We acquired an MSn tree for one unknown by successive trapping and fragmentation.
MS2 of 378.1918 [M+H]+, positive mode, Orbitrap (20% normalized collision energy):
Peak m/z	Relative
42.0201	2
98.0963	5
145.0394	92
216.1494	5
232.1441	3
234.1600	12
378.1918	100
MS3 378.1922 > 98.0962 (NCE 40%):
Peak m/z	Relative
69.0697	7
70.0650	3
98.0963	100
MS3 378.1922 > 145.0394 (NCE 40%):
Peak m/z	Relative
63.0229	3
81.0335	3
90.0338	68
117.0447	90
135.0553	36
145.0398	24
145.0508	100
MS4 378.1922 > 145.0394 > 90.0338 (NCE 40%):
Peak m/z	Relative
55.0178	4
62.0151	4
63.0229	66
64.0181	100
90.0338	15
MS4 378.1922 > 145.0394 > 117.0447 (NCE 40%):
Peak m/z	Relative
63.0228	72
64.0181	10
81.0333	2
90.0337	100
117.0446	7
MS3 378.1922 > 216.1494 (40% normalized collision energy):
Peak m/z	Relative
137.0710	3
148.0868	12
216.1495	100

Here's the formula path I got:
C21H24N5O2+ -(C15H12N4O2)-> C6H12N+
C21H24N5O2+ -(C13H19N3O)-> C8H5N2O+ -(C2HNO)-> C6H4N+
C21H24N5O2+ -(C13H19N3O)-> C8H5N2O+ -(CO)-> C7H5N2+
C21H24N5O2+ -(C8H6N2O2)-> C13H18N3+
Formula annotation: C21H23N5O2. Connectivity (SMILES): C(C1CCN(C(=O)c2ccc3nc[nH]c3c2)CC1)n1nc2c(cc1=O)CCC2. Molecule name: 2-{[1-(1H-1,3-benzodiazole-5-carbonyl)piperidin-4-yl]methyl}-2H,3H,5H,6H,7H-cyclopenta[c]pyridazin-3-one.
